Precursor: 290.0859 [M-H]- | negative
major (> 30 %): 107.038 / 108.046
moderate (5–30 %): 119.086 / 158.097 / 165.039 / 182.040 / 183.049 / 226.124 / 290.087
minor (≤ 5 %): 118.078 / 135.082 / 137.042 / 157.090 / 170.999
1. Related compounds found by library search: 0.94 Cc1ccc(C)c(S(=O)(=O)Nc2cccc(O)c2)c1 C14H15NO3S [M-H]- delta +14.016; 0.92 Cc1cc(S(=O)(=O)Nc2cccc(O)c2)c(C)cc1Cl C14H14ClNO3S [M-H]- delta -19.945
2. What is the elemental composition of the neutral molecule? C15H17NO3S
3. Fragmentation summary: 183.049 C9H11O2S-; 165.039 C9H9OS-; 119.086 C9H11-; 108.046 C6H6NO-; 107.038 C6H5NO-
4. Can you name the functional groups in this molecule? phenol; aniline nitrogen; sulfonamide; benzene ring
5. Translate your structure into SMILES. Oc1cccc(NS(=O)(=O)c2cc(C)c(C)cc2C)c1
6. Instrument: Bruker timsTOF Pro 2
7. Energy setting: 40 eV
8. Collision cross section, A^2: 168.0
